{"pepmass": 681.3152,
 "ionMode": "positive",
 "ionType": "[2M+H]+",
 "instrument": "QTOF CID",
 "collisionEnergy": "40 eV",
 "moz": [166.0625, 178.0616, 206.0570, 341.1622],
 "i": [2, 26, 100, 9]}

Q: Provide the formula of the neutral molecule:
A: C18H20N4O3
Q: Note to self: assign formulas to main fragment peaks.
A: 341.1622 C18H21N4O3+, 206.0570 C9H8N3O3+, 178.0616 C8H8N3O2+
Q: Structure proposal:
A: CCc1cccc(C)c1NC(=O)Cn1c(=O)c(C#N)c(C)n(C)c1=O
